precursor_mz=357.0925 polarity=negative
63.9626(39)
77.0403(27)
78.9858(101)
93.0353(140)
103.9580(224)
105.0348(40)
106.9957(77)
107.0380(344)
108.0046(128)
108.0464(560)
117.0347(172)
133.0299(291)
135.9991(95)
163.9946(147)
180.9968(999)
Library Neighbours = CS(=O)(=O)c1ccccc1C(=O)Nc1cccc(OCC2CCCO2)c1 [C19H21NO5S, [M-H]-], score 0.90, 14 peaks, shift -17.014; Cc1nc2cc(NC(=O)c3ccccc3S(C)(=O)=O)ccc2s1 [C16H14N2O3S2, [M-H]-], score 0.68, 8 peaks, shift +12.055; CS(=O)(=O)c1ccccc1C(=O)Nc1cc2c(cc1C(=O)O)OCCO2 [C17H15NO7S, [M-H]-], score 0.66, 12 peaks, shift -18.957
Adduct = [M-H]-
Formula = C18H18N2O4S
Fragments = 180.9968 C8H5O3S-, 133.0299 C8H5O2-, 117.0347 C8H5O-, 108.0464 C6H6NO-, 107.0380 C6H5NO-
Smiles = CS(=O)(=O)c1ccccc1C(=O)Nc1cccc(OCCCC#N)c1
Instrument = Bruker timsTOF Pro 2
Collision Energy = 60 eV
Ccs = 186.5
